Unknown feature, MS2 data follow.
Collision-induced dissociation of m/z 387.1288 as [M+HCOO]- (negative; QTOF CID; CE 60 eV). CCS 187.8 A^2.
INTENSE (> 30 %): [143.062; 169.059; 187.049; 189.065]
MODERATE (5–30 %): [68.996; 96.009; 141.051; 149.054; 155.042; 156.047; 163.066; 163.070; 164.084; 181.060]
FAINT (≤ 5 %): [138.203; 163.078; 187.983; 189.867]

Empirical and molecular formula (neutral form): C15H17F3N4O2
Annotated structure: Cc1cc(CNC(=O)Cn2nc(C(F)(F)F)c3c2CCCC3)on1
Substance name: N-[(3-methyl-1,2-oxazol-5-yl)methyl]-2-[3-(trifluoromethyl)-4,5,6,7-tetrahydro-1H-indazol-1-yl]acetamide
